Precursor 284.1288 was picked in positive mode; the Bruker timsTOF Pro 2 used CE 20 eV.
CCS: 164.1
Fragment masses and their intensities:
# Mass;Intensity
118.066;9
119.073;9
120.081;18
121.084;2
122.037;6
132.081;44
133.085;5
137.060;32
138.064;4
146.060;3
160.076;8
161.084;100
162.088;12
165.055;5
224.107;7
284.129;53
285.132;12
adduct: [M+H]+
neutral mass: 283.1208
precursor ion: C17H18NO3+
fragments: 161.084 C10H11NO+; 137.060 C8H9O2+; 132.081 C9H10N+; 120.081 C8H10N+; 118.066 C8H8N+
formula: C17H17NO3
rdbe: 10
groups: amide; methoxy; benzene ring
name: 1-(2,3-dihydro-1H-indol-1-yl)-2-(2-methoxyphenoxy)ethan-1-one
smiles: COc1ccccc1OCC(=O)N1CCc2ccccc21
